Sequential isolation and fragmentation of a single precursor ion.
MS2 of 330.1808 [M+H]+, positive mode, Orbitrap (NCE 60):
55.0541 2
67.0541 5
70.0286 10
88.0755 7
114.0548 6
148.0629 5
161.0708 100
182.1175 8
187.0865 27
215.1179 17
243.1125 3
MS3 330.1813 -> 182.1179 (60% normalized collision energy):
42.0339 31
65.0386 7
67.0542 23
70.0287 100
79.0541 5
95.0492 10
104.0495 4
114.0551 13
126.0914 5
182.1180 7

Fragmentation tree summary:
C18H24N3O3+ -(C8H8N2O)-> C10H16NO2+
FORMULA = C18H23N3O3
SMILES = Cc1ccc2oc(N3CCC(C(=O)N4CCOCC4)CC3)nc2c1
